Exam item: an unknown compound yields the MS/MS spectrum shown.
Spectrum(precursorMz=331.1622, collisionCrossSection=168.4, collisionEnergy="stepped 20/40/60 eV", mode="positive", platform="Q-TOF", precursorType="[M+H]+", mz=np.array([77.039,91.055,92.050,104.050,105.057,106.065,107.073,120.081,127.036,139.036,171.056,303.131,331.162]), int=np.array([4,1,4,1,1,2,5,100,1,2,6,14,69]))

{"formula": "C19H20F2N2O", "smiles": "Cc1ccc(CCNC(=O)C2(c3c(F)cccc3F)CCC2)cn1"}
